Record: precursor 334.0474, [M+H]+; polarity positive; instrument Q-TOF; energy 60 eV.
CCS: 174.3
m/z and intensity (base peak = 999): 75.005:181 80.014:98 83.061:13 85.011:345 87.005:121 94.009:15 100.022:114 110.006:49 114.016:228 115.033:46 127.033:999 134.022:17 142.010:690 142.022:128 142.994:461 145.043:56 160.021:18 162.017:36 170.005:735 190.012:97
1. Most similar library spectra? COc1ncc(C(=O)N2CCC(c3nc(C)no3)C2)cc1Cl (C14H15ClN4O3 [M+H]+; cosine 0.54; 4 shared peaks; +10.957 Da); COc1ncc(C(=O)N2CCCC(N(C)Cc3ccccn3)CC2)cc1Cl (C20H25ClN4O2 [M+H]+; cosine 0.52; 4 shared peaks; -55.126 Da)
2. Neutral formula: C12H10F3N3O3S
3. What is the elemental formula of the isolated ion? C12H11F3N3O3S+
4. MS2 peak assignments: 190.012 C7H3F3NO2+, 170.005 C7H2F2NO2+, 142.010 C6H2F2NO+, 127.033 C5H7N2S+, 100.022 C4H6NS+
5. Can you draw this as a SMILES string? s1cc(CCO)nc1NC(=O)c1c[nH]c(=O)c(C(F)(F)F)c1
